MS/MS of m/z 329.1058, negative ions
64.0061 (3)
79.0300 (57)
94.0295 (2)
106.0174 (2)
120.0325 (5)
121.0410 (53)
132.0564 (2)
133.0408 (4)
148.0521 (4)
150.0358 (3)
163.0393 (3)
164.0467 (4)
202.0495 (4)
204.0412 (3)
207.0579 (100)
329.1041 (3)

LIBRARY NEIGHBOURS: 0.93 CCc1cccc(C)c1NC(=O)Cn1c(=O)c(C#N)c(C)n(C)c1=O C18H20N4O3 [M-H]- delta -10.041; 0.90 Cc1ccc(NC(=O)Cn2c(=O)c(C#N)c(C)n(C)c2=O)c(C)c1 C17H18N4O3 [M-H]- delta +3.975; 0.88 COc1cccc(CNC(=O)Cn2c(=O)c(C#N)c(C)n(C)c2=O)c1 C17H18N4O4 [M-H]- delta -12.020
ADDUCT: [M-H]-
CANDIDATE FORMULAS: C16H15FN4O3 (+0.8 ppm), C9H15FN10OS (-1.3 ppm), C16H24ClO3P (-6.3 ppm); 65 CHNOPSFCl formulas within 10 ppm
FORMULA: C16H15FN4O3
FRAGMENTS: 204.0412 C9H6N3O3-, 164.0467 C7H6N3O2-, 148.0521 C7H6N3O-, 133.0408 C7H5N2O-, 121.0410 C6H5N2O-, 120.0325 C6H4N2O-
GROUPS: amide; nitrile; benzene ring; pyrimidine; aryl fluoride
SMILES: Cc1c(C#N)c(=O)n(CC(=O)NCc2ccc(F)cc2)c(=O)n1C
INSTRUMENT: Bruker timsTOF Pro 2
COLLISION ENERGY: 40 eV
CCS: 174.1
